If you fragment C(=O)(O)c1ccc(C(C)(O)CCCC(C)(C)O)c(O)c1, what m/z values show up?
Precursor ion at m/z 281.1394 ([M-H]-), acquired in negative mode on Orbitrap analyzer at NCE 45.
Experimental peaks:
93.0342,1.00 = C6H5O-; 135.0449,0.02 = C8H7O2-; 137.0241,0.21 = C7H5O3-; 161.0969,0.03 = C11H13O-; 179.0345,0.04 = C9H7O4-
